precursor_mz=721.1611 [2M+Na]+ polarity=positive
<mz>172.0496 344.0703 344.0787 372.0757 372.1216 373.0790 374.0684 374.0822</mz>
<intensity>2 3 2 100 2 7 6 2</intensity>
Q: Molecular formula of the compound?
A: C14H13ClFN7O
Q: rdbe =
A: 11
Q: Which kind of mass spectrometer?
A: Bruker timsTOF Pro 2
Q: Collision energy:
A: 40 eV
Q: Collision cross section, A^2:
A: 254.8
